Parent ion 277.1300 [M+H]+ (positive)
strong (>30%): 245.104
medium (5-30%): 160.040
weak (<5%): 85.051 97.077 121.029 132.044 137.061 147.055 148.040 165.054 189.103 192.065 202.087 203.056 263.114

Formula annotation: C13H16N4O3
Calculated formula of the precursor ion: C13H17N4O3+
Give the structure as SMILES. c1ccc(C(=O)OC)cc1OCc1nnnn1CCC
MS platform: Bruker timsTOF Pro 2
Collision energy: 20 eV
CCS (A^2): 164.8
